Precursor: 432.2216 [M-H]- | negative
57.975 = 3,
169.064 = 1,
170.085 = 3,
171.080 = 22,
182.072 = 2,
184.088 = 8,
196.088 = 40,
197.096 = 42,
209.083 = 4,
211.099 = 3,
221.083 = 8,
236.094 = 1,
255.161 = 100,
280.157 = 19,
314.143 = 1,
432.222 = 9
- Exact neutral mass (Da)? 433.2300
- Formula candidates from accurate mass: C19H38F3NO2S2 (-1.7 ppm), C17H30ClF2N9 (+1.8 ppm), C25H31N5S (-2.6 ppm), C25H36FNS2 (+3.6 ppm), C14H37Cl2N9S (+4.4 ppm); 44 CHNOPSFCl formulas within 5 ppm
- Best-fit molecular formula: C25H31N5S
- Major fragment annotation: 255.161 C15H19N4-; 197.096 C12H11N3-; 196.088 C12H10N3-; 184.088 C11H10N3-; 171.080 C10H9N3-
- Rings/DBs: 13
- Which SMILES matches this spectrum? Cc1cccc(CCNC(=S)Nc2ccc3nc(N4CCN(C)CC4)cc(C)c3c2)c1
- What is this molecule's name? 3-[4-METHYL-2-(4-METHYLPIPERAZIN-1-YL)QUINOLIN-6-YL]-1-[2-(3-METHYLPHENYL)ETHYL]THIOUREA
- Which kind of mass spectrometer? Orbitrap ID-X, MSn scans merged into one pseudo-MS2
- Collision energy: NCE 20/30/40/60 merged
